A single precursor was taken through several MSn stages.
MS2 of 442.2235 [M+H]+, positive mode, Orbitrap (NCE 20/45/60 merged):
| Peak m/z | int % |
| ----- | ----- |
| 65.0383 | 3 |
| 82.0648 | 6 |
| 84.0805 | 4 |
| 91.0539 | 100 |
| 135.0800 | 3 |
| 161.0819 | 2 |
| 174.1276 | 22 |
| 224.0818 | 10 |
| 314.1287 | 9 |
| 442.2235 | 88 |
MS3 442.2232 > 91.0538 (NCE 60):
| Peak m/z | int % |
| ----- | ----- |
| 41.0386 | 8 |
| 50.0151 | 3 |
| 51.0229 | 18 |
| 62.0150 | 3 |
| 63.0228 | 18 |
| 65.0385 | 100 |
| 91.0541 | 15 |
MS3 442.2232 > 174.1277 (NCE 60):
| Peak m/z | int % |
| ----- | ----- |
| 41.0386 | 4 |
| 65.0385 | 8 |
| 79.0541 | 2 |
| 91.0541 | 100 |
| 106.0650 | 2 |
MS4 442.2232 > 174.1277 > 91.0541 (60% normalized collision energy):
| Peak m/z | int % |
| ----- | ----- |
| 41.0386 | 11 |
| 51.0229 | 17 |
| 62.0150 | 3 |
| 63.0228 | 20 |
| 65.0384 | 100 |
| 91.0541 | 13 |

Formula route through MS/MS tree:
C26H28N5O2+ -(C19H21N5O2)-> C7H7+
C26H28N5O2+ -(C14H12N4O2)-> C12H16N+ -(C5H9N)-> C7H7+
Formula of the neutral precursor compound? C26H27N5O2. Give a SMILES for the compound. O=C(Cn1c(=O)n(-c2ccccc2)c2ncccc21)NC1CCN(Cc2ccccc2)CC1. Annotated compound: N-(1-BENZYLPIPERIDIN-4-YL)-2-{2-OXO-3-PHENYL-1H,2H,3H-IMIDAZO[4,5-B]PYRIDIN-1-YL}ACETAMIDE.
